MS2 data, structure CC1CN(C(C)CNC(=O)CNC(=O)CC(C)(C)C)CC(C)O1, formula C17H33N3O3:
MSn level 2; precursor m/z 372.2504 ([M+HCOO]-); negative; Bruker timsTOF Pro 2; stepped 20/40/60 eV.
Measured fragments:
abundant: [326.2448 [C17H32N3O3-] 228.1711 [C11H22N3O2-]]
less abundant: [184.1453 [C9H18N3O-] 113.0727 [C5H9N2O-]]
low abundance: [210.1607 [C11H20N3O-]]
